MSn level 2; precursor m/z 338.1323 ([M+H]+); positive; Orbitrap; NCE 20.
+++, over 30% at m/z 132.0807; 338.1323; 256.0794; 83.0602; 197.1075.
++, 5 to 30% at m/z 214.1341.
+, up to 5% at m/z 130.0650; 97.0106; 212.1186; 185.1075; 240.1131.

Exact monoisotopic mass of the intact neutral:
337.1249
Propose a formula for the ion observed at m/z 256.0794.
C15H14NOS+
Deduce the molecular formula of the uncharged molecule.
C19H19N3OS
How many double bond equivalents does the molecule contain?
12
Structure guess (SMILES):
C(=O)(Cc1cccs1)N1Cc2ccccc2C(c2cnn(C)c2)C1
